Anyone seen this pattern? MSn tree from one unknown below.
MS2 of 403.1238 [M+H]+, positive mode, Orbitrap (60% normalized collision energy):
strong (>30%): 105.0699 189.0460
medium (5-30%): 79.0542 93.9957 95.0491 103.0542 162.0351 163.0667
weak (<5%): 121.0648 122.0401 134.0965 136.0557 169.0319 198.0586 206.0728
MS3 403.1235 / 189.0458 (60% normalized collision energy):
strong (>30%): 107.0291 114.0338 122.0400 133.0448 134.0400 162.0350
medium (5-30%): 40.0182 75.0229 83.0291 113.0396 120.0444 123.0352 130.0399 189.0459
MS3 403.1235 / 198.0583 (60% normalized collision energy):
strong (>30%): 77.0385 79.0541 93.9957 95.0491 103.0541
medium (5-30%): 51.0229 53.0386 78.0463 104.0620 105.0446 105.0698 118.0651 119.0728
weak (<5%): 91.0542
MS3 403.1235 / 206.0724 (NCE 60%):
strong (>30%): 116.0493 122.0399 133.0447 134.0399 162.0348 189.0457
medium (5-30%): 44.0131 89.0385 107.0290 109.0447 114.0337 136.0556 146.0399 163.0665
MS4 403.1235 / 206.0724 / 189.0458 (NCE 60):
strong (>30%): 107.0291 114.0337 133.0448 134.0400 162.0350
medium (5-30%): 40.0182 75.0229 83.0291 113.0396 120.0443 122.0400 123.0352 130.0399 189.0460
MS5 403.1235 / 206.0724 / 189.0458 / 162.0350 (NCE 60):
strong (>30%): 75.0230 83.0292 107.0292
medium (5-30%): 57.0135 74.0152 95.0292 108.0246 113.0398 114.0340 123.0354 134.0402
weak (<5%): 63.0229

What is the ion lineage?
C19H20FN4O3S+, minus C9H14N2O2S gives C10H6FN2O+
C19H20FN4O3S+, minus C10H8FN3O gives C9H12NO2S+
C19H20FN4O3S+, minus C9H11NO2S gives C10H9FN3O+, minus H3N gives C10H6FN2O+, minus CHN gives C9H5FNO+
Molecular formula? C19H19FN4O3S. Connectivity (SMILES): CNS(=O)(=O)c1cccc(C(C)NC(=O)c2cn[nH]c2-c2ccccc2F)c1.
